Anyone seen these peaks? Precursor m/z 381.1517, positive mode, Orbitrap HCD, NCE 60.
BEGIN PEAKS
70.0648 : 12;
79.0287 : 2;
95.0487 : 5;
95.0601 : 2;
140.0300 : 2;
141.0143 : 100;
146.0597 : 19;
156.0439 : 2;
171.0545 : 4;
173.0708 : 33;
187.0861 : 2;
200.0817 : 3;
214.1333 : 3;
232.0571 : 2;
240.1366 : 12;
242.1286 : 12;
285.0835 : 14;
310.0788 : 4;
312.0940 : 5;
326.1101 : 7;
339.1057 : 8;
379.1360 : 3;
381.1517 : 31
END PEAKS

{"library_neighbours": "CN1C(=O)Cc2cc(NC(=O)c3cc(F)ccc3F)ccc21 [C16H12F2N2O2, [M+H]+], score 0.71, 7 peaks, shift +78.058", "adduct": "[M+H]+", "neutral_mass": "380.1449", "formula": "C21H18F2N4O", "precursor_ion": "C21H19F2N4O+", "fragments": "339.1057 C18H13F2N4O+; 312.0940 C17H12F2N3O+; 310.0788 C17H10F2N3O+; 200.0817 C11H10N3O+; 141.0143 C7H3F2O+; 70.0648 C4H8N+", "rdbe": "14", "smiles": "C(=O)(Nc1ccc(-c2ccc(N3CCCC3)nn2)cc1)c1ccc(F)cc1F"}
